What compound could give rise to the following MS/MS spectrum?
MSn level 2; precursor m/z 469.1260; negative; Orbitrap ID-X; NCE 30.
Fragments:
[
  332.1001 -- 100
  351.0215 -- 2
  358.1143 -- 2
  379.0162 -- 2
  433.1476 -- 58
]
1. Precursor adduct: [M+Cl]-
2. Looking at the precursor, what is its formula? C21H21ClF3N4O3-
3. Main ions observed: 433.1476 C21H20F3N4O3-
4. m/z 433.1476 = C21H20F3N4O3-
5. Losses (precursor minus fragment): ClH (hydrogen chloride) to 433.1476
6. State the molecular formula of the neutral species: C21H21F3N4O3
7. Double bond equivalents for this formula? 12
8. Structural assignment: Cc1nc2ccc(NCc3cccc(C(F)(F)F)c3)cc2n(CCNC(=O)CO)c1=O
